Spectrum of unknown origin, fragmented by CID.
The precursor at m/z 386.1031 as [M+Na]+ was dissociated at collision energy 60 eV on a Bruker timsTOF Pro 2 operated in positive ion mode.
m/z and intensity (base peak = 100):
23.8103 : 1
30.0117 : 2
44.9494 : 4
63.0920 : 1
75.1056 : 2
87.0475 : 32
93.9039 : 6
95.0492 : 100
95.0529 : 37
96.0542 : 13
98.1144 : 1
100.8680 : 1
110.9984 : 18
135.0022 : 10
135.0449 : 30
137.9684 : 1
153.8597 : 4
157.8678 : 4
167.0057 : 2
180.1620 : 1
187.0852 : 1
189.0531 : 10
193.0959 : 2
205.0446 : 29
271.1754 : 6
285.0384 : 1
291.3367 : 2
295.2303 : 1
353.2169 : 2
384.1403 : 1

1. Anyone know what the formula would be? C18H21NO5S
2. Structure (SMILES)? COc1ccccc1C(=O)N(Cc1ccc(C)o1)C1CCS(=O)(=O)C1
3. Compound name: N-(1,1-dioxo-1lambda6-thiolan-3-yl)-2-methoxy-N-[(5-methylfuran-2-yl)methyl]benzamide
